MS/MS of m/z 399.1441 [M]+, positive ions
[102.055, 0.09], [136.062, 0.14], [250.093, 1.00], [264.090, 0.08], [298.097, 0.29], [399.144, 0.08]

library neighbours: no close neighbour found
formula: C15H23N6O5S+
fragments: 298.097 C11H16N5O3S+; 264.090 C10H18NO5S+; 250.093 C10H12N5O3+; 136.062 C5H6N5+; 102.055 C4H8NO2+
class: 5-deoxyribonucleosides / 5-deoxy-5-thionucleosides
np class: Carbohydrates / Nucleosides / Purine nucleos(t)ides
smiles: C(C1OC(n2cnc3c(N)ncnc32)C(O)C1O)[S+](C)CCC(N)C(=O)O
name: S-adenosyl-L-methionine
reported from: Homo sapiens, Arabidopsis thaliana
instrument: Orbitrap ID-X
collision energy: NCE 15
